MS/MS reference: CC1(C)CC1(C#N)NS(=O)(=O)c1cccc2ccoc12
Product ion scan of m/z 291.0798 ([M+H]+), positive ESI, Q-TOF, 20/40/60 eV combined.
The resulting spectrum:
63.024 31
65.039 36
89.039 839
92.051 31
93.057 58
94.066 85
95.061 110
109.076 283
110.085 277
117.034 999
145.041 95
180.996 598
264.069 40
291.079 162
